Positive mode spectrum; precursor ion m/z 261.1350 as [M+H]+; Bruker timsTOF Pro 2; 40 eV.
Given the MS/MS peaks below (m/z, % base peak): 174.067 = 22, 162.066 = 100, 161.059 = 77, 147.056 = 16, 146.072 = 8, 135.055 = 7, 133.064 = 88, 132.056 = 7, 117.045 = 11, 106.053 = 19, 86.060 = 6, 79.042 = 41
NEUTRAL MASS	260.1273
FORMULA	C13H16N4O2
PRECURSOR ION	C13H17N4O2+
FRAGMENTS	174.067 C9H8N3O+, 162.066 C8H8N3O+, 161.059 C10H9O2+, 146.072 C8H8N3+, 132.056 C7H6N3+, 86.060 C4H8NO+
SMILES	CCCNC(=O)COc1cccc(-n2cncn2)c1
